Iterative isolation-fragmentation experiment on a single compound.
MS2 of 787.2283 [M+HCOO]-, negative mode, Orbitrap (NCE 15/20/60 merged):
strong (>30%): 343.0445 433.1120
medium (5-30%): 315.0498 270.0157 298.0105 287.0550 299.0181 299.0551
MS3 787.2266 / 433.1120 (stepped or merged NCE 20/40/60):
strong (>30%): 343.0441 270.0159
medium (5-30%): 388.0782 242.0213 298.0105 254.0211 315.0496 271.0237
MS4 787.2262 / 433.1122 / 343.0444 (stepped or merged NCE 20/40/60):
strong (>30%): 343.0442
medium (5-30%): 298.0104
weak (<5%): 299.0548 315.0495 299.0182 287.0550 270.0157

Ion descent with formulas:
C34H43O21-, minus C13H22O11 gives C21H21O10-, minus C4H10O2 gives C17H11O8-
1. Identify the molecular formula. C33H42O19
2. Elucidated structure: CC1OC(OCC2OC(Oc3c(-c4ccc(OCCO)c(OCCO)c4)oc4cc(OCCO)cc(O)c4c3=O)C(O)C(O)C2O)C(O)C(O)C1O
3. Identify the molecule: Troxerutin
